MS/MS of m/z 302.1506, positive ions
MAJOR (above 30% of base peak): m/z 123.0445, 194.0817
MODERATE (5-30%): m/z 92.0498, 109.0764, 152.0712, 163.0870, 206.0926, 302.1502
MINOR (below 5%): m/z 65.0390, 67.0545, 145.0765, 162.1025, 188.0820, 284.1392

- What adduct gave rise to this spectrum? [M+H]+
- State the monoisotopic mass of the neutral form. 301.1426
- what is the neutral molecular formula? C16H19N3O3
- IHD? 9
- Functional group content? amide, pyridine, furan
- Predicted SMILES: Cc1cc(C)c(C(=O)NCCC(=O)NCc2ccccn2)o1
- Instrument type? Bruker timsTOF Pro 2
- Collision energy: stepped 20/40/60 eV
- CCS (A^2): 170.2
